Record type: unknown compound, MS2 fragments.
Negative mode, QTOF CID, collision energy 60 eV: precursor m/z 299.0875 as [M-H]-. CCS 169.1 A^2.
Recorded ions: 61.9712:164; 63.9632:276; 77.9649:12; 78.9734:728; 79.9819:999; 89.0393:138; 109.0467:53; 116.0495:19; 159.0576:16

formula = C13H17FN2O3S
smiles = Cc1cccc(C(=O)N2CCCC(S(N)(=O)=O)C2)c1F
